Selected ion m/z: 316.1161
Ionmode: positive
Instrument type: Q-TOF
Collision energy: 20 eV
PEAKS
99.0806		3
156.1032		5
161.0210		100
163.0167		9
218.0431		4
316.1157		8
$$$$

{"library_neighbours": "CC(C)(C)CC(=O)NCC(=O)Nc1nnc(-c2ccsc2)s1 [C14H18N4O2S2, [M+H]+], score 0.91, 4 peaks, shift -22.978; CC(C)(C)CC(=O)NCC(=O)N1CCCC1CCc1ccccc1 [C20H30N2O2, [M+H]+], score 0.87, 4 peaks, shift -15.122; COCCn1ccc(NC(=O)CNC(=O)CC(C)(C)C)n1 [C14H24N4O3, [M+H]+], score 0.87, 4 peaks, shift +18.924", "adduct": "[M+H]+", "formula": "C13H21N3O2S2", "smiles": "CSc1sc(NC(=O)CNC(=O)CC(C)(C)C)nc1C"}
